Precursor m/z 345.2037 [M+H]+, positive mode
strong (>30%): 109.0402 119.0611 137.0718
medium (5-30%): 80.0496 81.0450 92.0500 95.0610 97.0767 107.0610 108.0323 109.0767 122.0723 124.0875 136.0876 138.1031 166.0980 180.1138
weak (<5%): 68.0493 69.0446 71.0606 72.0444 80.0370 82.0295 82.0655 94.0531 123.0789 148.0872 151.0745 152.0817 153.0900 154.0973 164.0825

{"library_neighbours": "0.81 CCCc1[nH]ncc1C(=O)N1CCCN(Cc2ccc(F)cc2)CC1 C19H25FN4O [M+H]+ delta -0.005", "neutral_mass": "344.1961", "candidate_formulas": "C17H24N6O2 (+1.0 ppm), C22H29FS (-2.8 ppm), C10H29FN8S2 (+6.9 ppm); 36 CHNOPSFCl formulas within 10 ppm", "formula": "C17H24N6O2", "smiles": "CCCc1[nH]ncc1C(=O)N1CCOC(c2ccnc(N(C)C)n2)C1", "name": "N,N-dimethyl-4-[4-(5-propyl-1H-pyrazole-4-carbonyl)morpholin-2-yl]pyrimidin-2-amine", "instrument": "Bruker timsTOF Pro 2", "collision_energy": "60 eV", "ccs": "176.6"}
